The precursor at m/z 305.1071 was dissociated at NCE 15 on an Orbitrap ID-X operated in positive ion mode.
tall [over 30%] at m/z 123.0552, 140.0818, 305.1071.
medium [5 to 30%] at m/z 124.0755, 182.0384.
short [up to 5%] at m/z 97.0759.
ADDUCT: [M+H]+
NEUTRAL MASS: 304.0994
FORMULA: C14H16N4O2S
FRAGMENTS: 182.0384 C7H8N3OS+; 140.0818 C6H10N3O+; 124.0755 C7H10NO+; 123.0552 C6H7N2O+
SMILES: CCn1cc(C(=O)NC(=S)Nc2cccc(OC)c2)cn1
